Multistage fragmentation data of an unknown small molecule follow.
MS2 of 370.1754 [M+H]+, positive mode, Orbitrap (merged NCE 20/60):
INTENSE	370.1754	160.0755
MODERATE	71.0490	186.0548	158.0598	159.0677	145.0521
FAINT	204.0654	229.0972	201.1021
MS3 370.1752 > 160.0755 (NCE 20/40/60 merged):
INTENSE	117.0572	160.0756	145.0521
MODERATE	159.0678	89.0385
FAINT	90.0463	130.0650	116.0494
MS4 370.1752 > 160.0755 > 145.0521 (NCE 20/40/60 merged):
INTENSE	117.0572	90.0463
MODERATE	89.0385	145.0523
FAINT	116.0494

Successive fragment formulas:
C20H24N3O4+ -(C10H14N2O3)-> C10H10NO+ -(CH3)-> C9H7NO+
FORMULA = C20H23N3O4
SMILES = COc1ccc2nccc(C(=O)N3CCN(C(=O)C4CCCO4)CC3)c2c1
